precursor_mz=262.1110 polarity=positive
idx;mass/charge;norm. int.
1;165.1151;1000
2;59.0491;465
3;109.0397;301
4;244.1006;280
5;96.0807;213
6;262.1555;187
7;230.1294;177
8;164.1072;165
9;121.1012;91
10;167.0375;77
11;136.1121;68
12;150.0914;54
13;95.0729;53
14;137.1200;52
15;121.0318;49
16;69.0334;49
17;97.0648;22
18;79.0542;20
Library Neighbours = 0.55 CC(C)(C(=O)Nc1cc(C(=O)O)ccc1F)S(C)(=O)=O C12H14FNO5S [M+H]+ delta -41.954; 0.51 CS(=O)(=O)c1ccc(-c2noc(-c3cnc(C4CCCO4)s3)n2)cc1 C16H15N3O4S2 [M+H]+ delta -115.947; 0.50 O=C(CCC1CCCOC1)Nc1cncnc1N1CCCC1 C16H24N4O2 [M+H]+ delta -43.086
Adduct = [M+H]+
Neutral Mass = 261.1035
Formula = C11H19NO4S
Fragments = 244.1006 C11H18NO3S+; 165.1151 C10H15NO+; 164.1072 C10H14NO+; 150.0914 C9H12NO+; 136.1121 C9H14N+; 96.0807 C6H10N+; 95.0729 C6H9N+; 59.0491 C3H7O+
Instrument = Orbitrap ID-X
Collision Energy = NCE 20%
